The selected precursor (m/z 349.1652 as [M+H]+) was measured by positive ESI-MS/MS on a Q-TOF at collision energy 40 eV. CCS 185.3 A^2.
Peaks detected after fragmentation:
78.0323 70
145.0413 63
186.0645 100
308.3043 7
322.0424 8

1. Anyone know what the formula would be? C20H20N4O2
2. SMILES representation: n1(-c2ccccn2)ncc(C(=O)N2CCc3ccccc3C2CO)c1C
3. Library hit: {2-[5-methyl-1-(pyridin-2-yl)-1H-pyrazole-4-carbonyl]-1,2,3,4-tetrahydroisoquinolin-1-yl}methanol
